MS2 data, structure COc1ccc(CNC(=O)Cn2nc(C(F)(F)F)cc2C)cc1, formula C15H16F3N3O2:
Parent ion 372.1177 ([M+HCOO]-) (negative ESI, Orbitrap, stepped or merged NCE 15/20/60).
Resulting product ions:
**30-100%** 44.998; 143.043 [C6H5F2N2-]; 326.112 [C15H15F3N3O2-]
**5-30%** 68.996 [CF3-]; 123.036 [C6H4FN2-]; 149.033 [C5H4F3N2-]; 163.049 [C6H6F3N2-]; 304.022
